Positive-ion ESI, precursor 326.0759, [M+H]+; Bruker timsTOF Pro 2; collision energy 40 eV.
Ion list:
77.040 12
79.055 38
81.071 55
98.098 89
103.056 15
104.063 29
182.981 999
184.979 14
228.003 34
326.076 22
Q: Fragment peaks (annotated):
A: 182.981 C8H8Br+; 98.098 C6H12N+; 81.071 C6H9+
Q: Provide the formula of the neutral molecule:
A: C15H20BrNO2
Q: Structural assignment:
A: Cc1c(Br)cccc1CC(=O)N1CCC(O)C1(C)C
